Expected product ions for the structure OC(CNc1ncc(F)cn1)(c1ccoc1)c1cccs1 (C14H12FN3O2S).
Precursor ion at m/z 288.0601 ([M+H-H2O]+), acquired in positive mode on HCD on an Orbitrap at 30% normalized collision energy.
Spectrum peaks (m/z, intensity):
Product m/z: 288.060; 271.033; 270.049; 260.065; 246.049; 245.042; 243.039; 227.085; 226.078; 204.057; 178.041; 176.062; 175.021; 174.037; 147.026; 126.046
intensity: 26; 12; 28; 89; 7; 22; 17; 8; 7; 8; 9; 19; 56; 73; 100; 11
